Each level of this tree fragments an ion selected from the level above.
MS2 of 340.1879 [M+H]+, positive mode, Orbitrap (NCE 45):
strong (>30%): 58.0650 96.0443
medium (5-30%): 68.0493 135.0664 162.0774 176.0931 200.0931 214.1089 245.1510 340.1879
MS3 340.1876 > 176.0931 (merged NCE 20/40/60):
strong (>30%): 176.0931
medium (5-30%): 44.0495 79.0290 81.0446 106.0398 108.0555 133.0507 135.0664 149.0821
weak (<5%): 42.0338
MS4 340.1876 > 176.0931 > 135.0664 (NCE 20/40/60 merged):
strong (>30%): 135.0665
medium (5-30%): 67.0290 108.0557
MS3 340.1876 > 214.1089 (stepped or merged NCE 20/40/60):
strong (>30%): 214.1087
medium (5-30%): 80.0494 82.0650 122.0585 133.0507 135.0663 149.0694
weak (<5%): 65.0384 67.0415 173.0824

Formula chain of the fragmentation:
C17H22N7O+ -(C9H12N2O)-> C8H10N5+ -(C2H3N)-> C6H7N4+
C17H22N7O+ -(C6H10N2O)-> C11H12N5+
Proposed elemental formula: C17H21N7O
Connectivity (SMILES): N1(Cc2cc(C)no2)CC2CN(c3ncnc4c3ncn4C)CC2C1
